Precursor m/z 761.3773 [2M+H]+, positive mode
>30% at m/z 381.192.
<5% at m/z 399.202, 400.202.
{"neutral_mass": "380.1848", "formula": "C21H24N4O3", "fragments": "381.192 C21H25N4O3+", "instrument": "Bruker timsTOF Pro 2", "collision_energy": "20 eV", "ccs": "283.7"}
